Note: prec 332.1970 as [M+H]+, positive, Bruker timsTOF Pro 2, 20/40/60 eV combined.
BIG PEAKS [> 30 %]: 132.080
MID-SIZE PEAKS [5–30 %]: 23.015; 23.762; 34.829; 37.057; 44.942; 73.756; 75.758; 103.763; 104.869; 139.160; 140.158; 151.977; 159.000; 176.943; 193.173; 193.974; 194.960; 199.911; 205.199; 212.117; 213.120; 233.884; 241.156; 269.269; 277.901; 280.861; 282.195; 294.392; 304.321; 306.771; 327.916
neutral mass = 331.1896
candidate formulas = C18H25N3O3 (+0.4 ppm), C10H27ClFN7O2 (-0.5 ppm), C13H28F3N3OS (-2.4 ppm), C18H28ClF2N (+5.7 ppm), C16H24F3N3O (+7.8 ppm); 24 CHNOPSFCl formulas within 10 ppm
formula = C18H25N3O3
smiles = c1ccc2c(c1)N(C(=O)CNC(=O)NC1CCCCC1)CC2CO
